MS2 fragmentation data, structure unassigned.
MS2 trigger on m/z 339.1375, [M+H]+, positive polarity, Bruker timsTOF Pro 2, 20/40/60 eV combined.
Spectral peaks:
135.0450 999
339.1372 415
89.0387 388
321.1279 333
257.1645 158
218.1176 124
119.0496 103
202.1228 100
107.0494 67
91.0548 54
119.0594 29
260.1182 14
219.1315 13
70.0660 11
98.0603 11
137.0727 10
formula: C16H22N2O4S
smiles: O=C(c1cccc(CO)c1)N1CCCC(N2CCCS2(=O)=O)C1
